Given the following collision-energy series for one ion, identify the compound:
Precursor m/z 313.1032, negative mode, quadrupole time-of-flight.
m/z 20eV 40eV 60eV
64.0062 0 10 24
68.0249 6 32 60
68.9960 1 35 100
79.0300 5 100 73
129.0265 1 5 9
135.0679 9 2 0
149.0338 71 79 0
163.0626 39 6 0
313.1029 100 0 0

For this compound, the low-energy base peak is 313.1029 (C12H12F3N6O-) and the high-energy base peak is 68.9960 (CF3-).
Adduct: [M-H]-
Formula: C12H13F3N6O
Smiles: Cn1nc(C(F)(F)F)cc1C(=O)NC1CCCn2ncnc21
